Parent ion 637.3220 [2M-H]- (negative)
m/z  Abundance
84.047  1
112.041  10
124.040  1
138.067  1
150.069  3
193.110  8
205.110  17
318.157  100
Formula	C15H21N5O3
Groups	amide; lactam; imidazole
Name	1-[1-(2,5-dimethyl-1H-imidazole-4-carbonyl)azetidin-3-yl]-N-methyl-5-oxopyrrolidine-3-carboxamide
Smiles	CNC(=O)C1CC(=O)N(C2CN(C(=O)c3nc(C)[nH]c3C)C2)C1
Instrument	Bruker timsTOF Pro 2
Collision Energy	stepped 20/40/60 eV
Ccs	245.4
